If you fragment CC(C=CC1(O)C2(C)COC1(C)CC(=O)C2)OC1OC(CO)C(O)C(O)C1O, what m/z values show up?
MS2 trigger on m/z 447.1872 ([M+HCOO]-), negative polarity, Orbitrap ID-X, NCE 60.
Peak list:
ions = [
    (44.998,100),
    (57.034,4),
    (59.014,45),
    (71.014,22),
    (73.029,4),
    (85.029,9),
    (89.024,8),
    (101.024,6),
    (113.024,5),
    (121.066,3),
    (124.053,5),
    (139.076,31),
    (168.079,9),
    (179.107,3),
    (191.107,15),
    (221.118,3)
]
